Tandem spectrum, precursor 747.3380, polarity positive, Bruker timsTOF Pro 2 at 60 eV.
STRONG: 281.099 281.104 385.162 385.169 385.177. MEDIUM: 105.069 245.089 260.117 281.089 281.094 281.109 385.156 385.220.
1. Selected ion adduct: [2M+Na]+
2. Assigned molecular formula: C21H22N4O2
3. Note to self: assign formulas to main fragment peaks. 260.117 C17H14N3+; 105.069 C8H9+
4. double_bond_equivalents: 13
5. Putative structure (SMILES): CC(c1ccccc1)n1c(NC(=O)C2CCCC(=O)N2)nc2ccccc21
